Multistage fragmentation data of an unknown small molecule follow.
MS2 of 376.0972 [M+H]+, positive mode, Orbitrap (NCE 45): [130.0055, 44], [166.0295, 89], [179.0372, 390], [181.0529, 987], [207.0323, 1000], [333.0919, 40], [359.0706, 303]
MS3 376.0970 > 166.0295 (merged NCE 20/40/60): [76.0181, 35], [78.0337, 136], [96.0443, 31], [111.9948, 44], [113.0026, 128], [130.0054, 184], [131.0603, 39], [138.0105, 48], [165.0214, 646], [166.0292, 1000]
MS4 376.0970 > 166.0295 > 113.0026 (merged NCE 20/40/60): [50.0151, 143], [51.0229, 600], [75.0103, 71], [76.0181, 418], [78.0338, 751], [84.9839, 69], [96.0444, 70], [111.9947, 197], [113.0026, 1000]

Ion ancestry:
C17H16ClFN5O2+ -(C9H11ClN4)-> C8H5FNO2+
Which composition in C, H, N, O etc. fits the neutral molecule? C17H15ClFN5O2. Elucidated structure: CCc1nc2ccc(Cl)cn2c1C(=O)Nc1ccc(F)c(NC(N)=O)c1.
